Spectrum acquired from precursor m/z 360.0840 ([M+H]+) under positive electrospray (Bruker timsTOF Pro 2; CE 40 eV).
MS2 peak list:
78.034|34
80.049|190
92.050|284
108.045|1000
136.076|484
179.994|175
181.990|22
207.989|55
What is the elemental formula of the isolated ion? C17H18N3O2S2+. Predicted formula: C17H17N3O2S2. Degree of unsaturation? 11. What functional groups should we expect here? amide; pyridine; thiophene; thiazole. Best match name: N-[(2-ethoxypyridin-3-yl)methyl]-2-[2-(thiophen-3-yl)-1,3-thiazol-4-yl]acetamide. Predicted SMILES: CCOc1ncccc1CNC(=O)Cc1csc(-c2ccsc2)n1.
